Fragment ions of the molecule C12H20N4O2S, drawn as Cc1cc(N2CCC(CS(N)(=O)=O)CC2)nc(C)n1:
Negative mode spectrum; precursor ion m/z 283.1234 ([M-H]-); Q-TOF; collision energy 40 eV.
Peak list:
61.971 (9), 63.964 (8), 78.973 (88), 79.981 (100), 283.125 (2)
Ion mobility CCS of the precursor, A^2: 177.4
